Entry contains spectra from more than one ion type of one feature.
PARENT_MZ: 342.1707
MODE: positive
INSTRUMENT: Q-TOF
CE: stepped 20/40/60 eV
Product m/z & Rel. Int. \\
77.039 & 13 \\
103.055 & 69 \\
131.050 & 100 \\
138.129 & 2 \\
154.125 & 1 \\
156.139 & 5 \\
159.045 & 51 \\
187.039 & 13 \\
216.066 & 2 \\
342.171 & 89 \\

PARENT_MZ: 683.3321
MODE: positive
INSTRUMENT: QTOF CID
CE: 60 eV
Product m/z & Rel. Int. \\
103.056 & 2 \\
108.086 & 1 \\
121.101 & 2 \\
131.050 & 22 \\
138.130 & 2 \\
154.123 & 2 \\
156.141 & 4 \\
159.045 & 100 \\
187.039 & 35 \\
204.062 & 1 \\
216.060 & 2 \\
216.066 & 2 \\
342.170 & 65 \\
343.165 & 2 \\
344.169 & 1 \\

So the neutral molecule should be 341.1634 from 342.1707 as [M+H]+, 341.1624 from 683.3321 as [2M+H]+.
FORMULA: C20H23NO4
FRAGMENTS: from the [2M+H]+ precursor, 342.170 C20H24NO4+; 187.039 C11H7O3+; 159.045 C10H7O2+; 156.141 C9H18NO+; 131.050 C9H7O+
SMILES: Cc1c(C(=O)N2CCC(C3CCOC3)CC2)oc(=O)c2ccccc12
